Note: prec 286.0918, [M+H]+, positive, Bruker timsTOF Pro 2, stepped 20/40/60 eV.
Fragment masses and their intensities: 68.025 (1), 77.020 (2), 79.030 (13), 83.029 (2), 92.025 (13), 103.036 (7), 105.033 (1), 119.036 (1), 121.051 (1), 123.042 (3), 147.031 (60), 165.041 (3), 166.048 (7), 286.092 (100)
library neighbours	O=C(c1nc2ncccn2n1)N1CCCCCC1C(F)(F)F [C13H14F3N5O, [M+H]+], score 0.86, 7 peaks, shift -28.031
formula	C11H10F3N5O
precursor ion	C11H11F3N5O+
fragments	166.048 C6H7F3NO+; 147.031 C6H3N4O+; 103.036 C5H5F2+
groups	amide; pyrrolidine; pyrimidine; trifluoromethyl
smiles	O=C(c1nc2ncccn2n1)N1CCC(C(F)(F)F)C1
